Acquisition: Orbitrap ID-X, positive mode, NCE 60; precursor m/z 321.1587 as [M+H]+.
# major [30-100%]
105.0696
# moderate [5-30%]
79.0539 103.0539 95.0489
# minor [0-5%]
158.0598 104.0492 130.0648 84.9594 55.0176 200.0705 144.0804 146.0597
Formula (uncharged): C20H20N2O2. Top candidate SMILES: Cc1ccccc1CNC(=O)CCc1conc1-c1ccccc1. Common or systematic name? N-[(2-METHYLPHENYL)METHYL]-3-(3-PHENYL-1,2-OXAZOL-4-YL)PROPANAMIDE.
